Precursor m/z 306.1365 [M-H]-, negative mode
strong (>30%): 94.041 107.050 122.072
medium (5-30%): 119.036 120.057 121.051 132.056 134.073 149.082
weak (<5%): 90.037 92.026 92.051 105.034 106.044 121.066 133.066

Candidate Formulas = C17H17N5O (+1.5 ppm), C17H25NS2 (+3.0 ppm), C11H19F2N5O3 (-5.9 ppm), C8H20F3N5O4 (-9.6 ppm); 24 CHNOPSFCl formulas within 10 ppm
Formula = C17H17N5O
Fragments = 149.082 C7H9N4-; 122.072 C6H8N3-; 94.041 C4H4N3-
Smiles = O=C(c1ccc2ccccc2n1)N1CCC(c2nnc[nH]2)CC1
Instrument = Bruker timsTOF Pro 2
Collision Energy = 60 eV
Ccs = 182.6
